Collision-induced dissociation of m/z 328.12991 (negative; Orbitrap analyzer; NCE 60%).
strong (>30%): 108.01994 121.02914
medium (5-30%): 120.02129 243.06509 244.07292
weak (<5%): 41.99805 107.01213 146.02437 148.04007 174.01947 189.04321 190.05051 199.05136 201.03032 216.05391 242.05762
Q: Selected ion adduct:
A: [M-H]-
Q: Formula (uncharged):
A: C17H19N3O4
Q: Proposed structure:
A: COC(=O)c1ccc(C(=O)Nc2cnn(C3CCOCC3)c2)cc1
